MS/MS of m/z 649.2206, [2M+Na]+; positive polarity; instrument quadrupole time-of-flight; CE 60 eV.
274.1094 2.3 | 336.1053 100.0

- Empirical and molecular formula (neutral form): C13H14F3N5O
- Tentative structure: O=C(c1nc2ncccn2n1)N1CCCCCC1C(F)(F)F
